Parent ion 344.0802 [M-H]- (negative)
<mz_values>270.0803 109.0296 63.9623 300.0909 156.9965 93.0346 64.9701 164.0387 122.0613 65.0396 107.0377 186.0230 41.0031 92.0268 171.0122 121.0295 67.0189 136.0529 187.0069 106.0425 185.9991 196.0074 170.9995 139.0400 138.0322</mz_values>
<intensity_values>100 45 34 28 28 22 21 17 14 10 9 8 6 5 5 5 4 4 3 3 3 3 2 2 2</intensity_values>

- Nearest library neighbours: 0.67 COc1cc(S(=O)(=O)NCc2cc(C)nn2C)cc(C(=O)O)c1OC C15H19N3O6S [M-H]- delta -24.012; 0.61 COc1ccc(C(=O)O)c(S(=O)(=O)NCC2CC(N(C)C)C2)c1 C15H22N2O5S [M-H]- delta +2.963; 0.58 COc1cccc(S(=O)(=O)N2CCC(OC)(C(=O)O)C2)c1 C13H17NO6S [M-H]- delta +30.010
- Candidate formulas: C14H19NO7S (-2.2 ppm), C11H16F4N3O3P (+2.7 ppm), C18H11N5O3 (+3.7 ppm); 41 CHNOPSFCl formulas within 5 ppm
- Elemental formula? C14H19NO7S
- Assign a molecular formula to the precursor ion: C14H18NO7S-
- From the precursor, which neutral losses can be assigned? CO2 (carbon dioxide) to 300.0909
- Elucidated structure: COc1cc(S(=O)(=O)NC2CCCOC2)cc(C(=O)O)c1OC
- Instrument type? Orbitrap ID-X, MSn scans merged into one pseudo-MS2
- CE: NCE 15/20/40/60 merged
